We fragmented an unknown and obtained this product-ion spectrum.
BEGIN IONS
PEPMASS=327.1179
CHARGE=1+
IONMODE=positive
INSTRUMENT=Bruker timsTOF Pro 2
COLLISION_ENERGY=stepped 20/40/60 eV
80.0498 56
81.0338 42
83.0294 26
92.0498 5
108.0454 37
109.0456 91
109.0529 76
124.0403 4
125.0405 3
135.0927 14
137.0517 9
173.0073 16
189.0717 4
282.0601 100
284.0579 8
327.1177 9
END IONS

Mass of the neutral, [M+H]+ basis: 327.1179 - 1.0073 = 326.1106 Da
Filtering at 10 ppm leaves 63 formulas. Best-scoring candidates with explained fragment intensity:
C13H13F3N6O +1.0 ppm, 98%
C12H20F2N2O4S -1.7 ppm, 98%
C15H19FN2O3S +1.8 ppm, 98%
C11H18F3N4O2P -4.1 ppm, 98%
C13H16F2N6S -5.8 ppm, 98%
Both C15H19FN2O3S and C13H13F3N6O annotate the same product ions, yet the formula is C15H19FN2O3S (+1.8 ppm, RDBE 7).
My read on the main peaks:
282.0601 C13H13FNO3S+, loss of dimethylamine or ethylamine (C2H7N)
173.0073 C7H6FO2S+, loss of C8H14N2O
109.0456 C7H6F+, loss of C8H14N2O3S; fluorobenzyl
81.0338 C5H5O+, loss of C10H15FN2O2S
80.0498 C5H6N+, loss of C10H14FNO3S
Confirmed: Cc1ccc(F)c(S(=O)(=O)NCC(c2ccco2)N(C)C)c1 (C15H19FN2O3S).
Isomers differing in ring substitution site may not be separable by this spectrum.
